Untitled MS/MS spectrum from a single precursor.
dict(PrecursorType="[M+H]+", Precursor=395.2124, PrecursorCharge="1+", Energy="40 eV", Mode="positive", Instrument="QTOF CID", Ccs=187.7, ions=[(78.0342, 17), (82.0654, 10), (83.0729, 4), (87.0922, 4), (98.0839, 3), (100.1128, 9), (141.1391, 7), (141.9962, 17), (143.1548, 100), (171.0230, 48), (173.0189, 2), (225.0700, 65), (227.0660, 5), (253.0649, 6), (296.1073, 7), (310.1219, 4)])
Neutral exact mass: 394.2039
Precursor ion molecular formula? C19H31N4O3S+
Annotate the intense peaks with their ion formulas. 310.1219 C14H20N3O3S+, 296.1073 C13H18N3O3S+, 143.1548 C8H19N2+, 141.9962 C5H4NO2S+, 141.1391 C8H17N2+, 100.1128 C6H14N+, 82.0654 C5H8N+, 78.0342 C5H4N+
Ion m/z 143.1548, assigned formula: C8H19N2+
Determine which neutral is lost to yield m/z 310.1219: C5H11N
Which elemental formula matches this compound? C19H30N4O3S
What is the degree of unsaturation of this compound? 7
What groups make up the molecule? amide; tertiary amine; sulfonamide; pyridine; piperidine; piperazine
Deduced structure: CC(C)C1CN(C)CCN1C(=O)C1CCN(S(=O)(=O)c2cccnc2)CC1
What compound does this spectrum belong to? 4-methyl-2-(propan-2-yl)-1-[1-(pyridine-3-sulfonyl)piperidine-4-carbonyl]piperazine
